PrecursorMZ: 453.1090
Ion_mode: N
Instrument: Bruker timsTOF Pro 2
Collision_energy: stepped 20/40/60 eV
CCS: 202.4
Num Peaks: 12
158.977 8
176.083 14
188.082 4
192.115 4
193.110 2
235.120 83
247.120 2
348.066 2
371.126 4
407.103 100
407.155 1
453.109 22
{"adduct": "[M+HCOO]-", "candidate_formulas": "C17H26ClFN2O2S2 (-0.1 ppm), C19H22Cl2N4O2 (-2.9 ppm), C15H22F6N2S2 (-5.1 ppm), C21H12N8O2 (+6.1 ppm); 208 CHNOPSFCl formulas within 10 ppm", "formula": "C19H22Cl2N4O2", "fragments": "407.103 C19H21Cl2N4O2-, 371.126 C19H20ClN4O2-, 235.120 C11H15N4O2-, 176.083 C9H10N3O-, 158.977 C7H5Cl2-", "neutral_losses": "CH2O2 (formic acid from the adduct) to 407.103", "groups": "amide; benzene ring; pyrazole; aryl chloride", "smiles": "CC(=O)NCC1CCn2ncc(C(=O)NCCc3ccc(Cl)cc3Cl)c2C1"}
